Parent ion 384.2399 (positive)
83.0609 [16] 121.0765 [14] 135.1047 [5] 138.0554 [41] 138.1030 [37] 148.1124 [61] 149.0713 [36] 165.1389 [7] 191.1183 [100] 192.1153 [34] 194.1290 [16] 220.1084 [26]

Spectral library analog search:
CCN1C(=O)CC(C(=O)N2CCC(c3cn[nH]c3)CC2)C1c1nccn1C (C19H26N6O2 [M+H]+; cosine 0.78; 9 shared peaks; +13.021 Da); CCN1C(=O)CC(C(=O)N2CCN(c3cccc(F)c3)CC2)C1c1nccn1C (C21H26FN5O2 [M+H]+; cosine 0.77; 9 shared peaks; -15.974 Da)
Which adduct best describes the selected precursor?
[M+H]+
What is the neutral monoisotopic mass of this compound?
383.2321
Which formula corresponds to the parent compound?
C21H29N5O2
Which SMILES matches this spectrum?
CCN1C(=O)CC(C(=O)NCC(C)(C)c2ccc(C)cn2)C1c1nccn1C
MS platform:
Bruker timsTOF Pro 2
Energy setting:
40 eV
Collision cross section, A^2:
188.7
